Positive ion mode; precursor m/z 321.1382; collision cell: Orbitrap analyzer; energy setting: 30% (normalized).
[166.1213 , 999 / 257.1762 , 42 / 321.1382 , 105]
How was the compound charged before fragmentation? [M+H]+. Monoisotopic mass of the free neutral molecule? 320.1307. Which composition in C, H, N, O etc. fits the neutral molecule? C15H20N4O2S. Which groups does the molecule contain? sulfonamide; benzene ring; pyrimidine. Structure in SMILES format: Cc1nc(N(C)C)nc(C)c1NS(=O)(=O)Cc1ccccc1.
